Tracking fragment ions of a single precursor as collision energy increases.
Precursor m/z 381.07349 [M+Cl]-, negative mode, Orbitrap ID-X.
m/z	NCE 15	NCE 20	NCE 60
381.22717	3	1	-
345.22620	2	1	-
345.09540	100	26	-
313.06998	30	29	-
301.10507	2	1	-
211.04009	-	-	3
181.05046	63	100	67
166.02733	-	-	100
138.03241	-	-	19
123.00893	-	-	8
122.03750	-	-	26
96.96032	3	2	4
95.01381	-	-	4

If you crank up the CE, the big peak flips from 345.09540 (C18H17O7-) to 166.02733 (C8H6O4-).
What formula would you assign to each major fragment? 345.09540 C18H17O7-; 313.06998 C17H13O6-; 181.05046 C9H9O4-; 166.02733 C8H6O4-; 138.03241 C7H6O3-; 122.03750 C7H6O2-
What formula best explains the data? C18H18O7
Any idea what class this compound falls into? Benzene and substituted derivatives / Benzophenones
In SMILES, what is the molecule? COC(=O)c1cc(O)cc(OC)c1C(=O)c1c(O)cc(C)cc1OC
Structure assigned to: Monomethylsulochrin
